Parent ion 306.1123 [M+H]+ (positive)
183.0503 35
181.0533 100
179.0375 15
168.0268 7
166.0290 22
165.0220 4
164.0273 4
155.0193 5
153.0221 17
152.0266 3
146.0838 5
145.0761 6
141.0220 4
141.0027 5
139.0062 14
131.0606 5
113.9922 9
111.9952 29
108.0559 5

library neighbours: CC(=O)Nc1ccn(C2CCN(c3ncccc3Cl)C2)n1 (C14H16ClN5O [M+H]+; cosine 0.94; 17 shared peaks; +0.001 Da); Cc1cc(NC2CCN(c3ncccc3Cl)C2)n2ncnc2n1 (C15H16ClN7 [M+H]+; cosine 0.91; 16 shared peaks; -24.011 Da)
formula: C14H16ClN5O
precursor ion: C14H17ClN5O+
smiles: CC(=O)Nc1ccn(C2CCN(c3ccc(Cl)cn3)C2)n1
instrument: Bruker timsTOF Pro 2
collision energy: 40 eV
ccs: 163.6
